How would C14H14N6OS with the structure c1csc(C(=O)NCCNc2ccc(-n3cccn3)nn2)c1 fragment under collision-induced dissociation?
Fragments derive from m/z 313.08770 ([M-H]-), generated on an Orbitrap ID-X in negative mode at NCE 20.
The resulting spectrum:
(41.99801, 60%) (CNO-);(82.99568, 4%) (C4H3S-);(160.06213, 14%) (C7H6N5-);(229.08368, 100%) (C10H9N6O-);(313.08760, 56%) (C14H13N6OS-)
